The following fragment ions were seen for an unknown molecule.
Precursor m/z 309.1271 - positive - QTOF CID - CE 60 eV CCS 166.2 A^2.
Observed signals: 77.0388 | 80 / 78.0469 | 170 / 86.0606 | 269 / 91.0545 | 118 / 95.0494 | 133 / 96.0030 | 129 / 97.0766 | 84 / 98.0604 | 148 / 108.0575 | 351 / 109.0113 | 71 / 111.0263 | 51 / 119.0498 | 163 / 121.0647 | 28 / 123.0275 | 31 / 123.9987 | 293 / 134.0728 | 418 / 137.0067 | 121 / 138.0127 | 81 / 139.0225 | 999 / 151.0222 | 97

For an [M+H]+ ion, the uncharged species has mass 309.1271 - 1.0073 = 308.1198 Da.
My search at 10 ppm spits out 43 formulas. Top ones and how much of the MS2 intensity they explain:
C15H20N2O3S +1.2 ppm, 100%
C9H21N6O2PS +4.5 ppm, 100%
C12H18F2N2O5 +4.7 ppm, 96%
C8H17FN8O2S +6.2 ppm, 100%
C13H19F3N2OS +9.1 ppm, 100%
Rather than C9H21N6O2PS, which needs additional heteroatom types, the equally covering C15H20N2O3S is selected (+1.2 ppm, RDBE 7).
Candidate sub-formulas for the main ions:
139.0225 C7H7OS+, loss of C8H14N2O2
123.9987 C6H4OS+, loss of C9H17N2O2
108.0575 C7H8O+, loss of C8H13N2O2S
98.0604 C5H8NO+, loss of C10H13NO2S
95.0494 C6H7O+, loss of C9H14N2O2S
86.0606 C4H8NO+, loss of C11H13NO2S
78.0469 C6H6+, loss of C9H15N2O3S
Product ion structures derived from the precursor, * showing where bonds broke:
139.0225 *Sc1ccc(OC)cc1
123.9987 *Oc1ccc(S*)cc1
108.0575 *c1ccc(OC)cc1
98.0604 *CCNC(=O)CC*
Output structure COc1ccc(SC(C)C(=O)N2CCNC(=O)CC2)cc1, formula C15H20N2O3S.
Alternative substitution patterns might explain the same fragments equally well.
